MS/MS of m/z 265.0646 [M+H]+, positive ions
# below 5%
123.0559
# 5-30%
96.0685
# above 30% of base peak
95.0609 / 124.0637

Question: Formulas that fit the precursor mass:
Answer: C12H12N2O3S (+1.7 ppm), C11H14ClFO4 (+3.3 ppm), C13H13O4P (+8.2 ppm), C14H10F2O3 (-9.4 ppm); 39 CHNOPSFCl formulas within 10 ppm
Question: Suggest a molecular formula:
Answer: C12H12N2O3S
Question: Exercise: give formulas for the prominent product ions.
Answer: 124.0637 C6H8N2O+; 123.0559 C6H7N2O+; 96.0685 C5H8N2+; 95.0609 C5H7N2+
Question: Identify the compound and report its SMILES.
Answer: Cc1ccc(NS(=O)(=O)c2ccccc2)c(O)n1
Question: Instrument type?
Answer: Bruker timsTOF Pro 2
Question: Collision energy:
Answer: 40 eV
Question: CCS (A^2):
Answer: 153.9
